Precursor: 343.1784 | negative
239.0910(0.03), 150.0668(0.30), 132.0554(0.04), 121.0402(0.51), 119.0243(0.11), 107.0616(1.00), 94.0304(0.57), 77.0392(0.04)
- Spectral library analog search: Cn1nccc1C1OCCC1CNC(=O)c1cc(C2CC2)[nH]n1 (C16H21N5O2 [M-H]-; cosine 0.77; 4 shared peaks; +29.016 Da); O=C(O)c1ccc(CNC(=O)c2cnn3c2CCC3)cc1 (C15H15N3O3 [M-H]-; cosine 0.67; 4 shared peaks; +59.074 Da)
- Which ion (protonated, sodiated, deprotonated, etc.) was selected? [M-H]-
- Formula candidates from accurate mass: C18H24N4O3 (+2.4 ppm), C17H29ClN2O3 (-2.9 ppm), C15H30F2O4S (+6.9 ppm), C11H29N4O6P (+9.3 ppm); 41 CHNOPSFCl formulas within 10 ppm
- Formula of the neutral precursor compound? C18H24N4O3
- Groups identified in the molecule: amide, pyridine, pyrazole
- Molecular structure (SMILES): CC(C)Oc1ncccc1CNC(=O)c1n[nH]c2c1CC(C)OC2C
- Instrument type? Bruker timsTOF Pro 2
- Collision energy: 60 eV
- Collision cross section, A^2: 194.5
